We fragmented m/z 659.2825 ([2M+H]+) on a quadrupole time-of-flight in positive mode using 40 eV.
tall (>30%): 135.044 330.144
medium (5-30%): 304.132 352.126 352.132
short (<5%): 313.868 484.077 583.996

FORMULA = C17H19N3O4
DIAGNOSTIC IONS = 135.044 = methylenedioxybenzyl or methoxybenzoyl
GROUPS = carboxylic acid; amide; methoxy; benzene ring; piperidine; pyrazole
SMILES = COc1ccccc1C(=O)N1CCCCC1c1[nH]ncc1C(=O)O
